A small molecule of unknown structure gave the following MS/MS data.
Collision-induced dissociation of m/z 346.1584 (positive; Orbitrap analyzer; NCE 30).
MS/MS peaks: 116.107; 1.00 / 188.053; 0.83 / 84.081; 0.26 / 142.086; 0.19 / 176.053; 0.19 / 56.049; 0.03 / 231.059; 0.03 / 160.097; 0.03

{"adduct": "[M+H]+", "formula": "C18H23N3O2S", "smiles": "c1cc(CNC(=O)N2CCC(COC)C2)ccc1-c1csc(C)n1"}
